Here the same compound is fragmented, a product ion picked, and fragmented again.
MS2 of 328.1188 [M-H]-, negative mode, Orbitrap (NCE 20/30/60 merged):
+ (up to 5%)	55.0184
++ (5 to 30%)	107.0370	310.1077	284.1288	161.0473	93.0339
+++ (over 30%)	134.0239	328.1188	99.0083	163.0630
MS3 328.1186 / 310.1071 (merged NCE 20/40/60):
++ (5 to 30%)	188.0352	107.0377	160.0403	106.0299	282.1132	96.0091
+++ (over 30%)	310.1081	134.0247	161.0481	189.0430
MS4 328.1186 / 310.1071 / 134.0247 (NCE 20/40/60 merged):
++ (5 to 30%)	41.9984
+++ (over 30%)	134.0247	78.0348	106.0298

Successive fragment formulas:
C18H18NO5-, minus H2O gives C18H16NO4-, minus C11H12O2 gives C7H4NO2-
Formula	C18H19NO5
Smiles	c1cccc(OCCOc2ccc(NC(=O)CCC(=O)O)cc2)c1
Name	4-oxo-4-[4-(2-phenoxyethoxy)anilino]butanoic acid
